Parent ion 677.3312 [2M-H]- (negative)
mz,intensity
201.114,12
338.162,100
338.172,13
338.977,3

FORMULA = C18H21N5O2
SMILES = Cn1cc(C(=O)NCC2CC(c3nnc[nH]3)CC2O)c2ccccc21
NAME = N-{[(1S,2S,4R)-2-hydroxy-4-(4H-1,2,4-triazol-3-yl)cyclopentyl]methyl}-1-methyl-1H-indole-3-carboxamide
INSTRUMENT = Bruker timsTOF Pro 2
COLLISION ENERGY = 40 eV
CCS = 241.6
